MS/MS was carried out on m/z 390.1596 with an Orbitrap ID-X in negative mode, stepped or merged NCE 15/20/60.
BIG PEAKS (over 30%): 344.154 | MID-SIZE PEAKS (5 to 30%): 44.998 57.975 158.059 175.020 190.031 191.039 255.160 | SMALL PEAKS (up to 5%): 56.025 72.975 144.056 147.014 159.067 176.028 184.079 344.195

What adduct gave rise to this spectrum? [M+HCOO]-. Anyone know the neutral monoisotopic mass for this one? 345.1623. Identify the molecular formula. C17H23N5OS. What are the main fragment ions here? 344.154 C17H22N5OS-; 191.039 C8H7N4S-; 57.975 CNS-. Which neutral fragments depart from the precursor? CH2O2 (formic acid from the adduct) to 344.154. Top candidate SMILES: CC1CCCCC1NC(=O)CSc1nnc(-c2ccccc2)n1N.
